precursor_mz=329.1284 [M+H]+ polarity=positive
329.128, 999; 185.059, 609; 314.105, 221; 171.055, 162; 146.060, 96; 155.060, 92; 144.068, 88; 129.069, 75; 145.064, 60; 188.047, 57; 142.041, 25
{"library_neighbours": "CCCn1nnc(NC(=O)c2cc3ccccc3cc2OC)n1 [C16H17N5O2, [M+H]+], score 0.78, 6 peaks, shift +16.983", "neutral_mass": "328.1212", "formula": "C21H16N2O2", "fragments": "314.105 C20H14N2O2+; 185.059 C12H9O2+; 171.055 C10H7N2O+", "smiles": "COc1cc2ccccc2cc1C(=O)Nc1cccc2ncccc12", "instrument": "Orbitrap ID-X", "collision_energy": "NCE 20/45/60 merged"}
